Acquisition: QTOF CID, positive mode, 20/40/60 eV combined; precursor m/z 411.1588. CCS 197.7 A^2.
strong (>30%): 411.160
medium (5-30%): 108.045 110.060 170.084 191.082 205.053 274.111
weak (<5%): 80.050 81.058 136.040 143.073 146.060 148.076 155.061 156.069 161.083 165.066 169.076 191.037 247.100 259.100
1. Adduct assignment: [M+H]+
2. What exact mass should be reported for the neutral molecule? 410.1510
3. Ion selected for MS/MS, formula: C22H24ClN4O2+
4. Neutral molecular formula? C22H23ClN4O2
5. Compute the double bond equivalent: 13
6. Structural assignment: Cn1c(C(=O)N2Cc3cnn(-c4ccccc4Cl)c3CC(C)(C)C2)cccc1=O
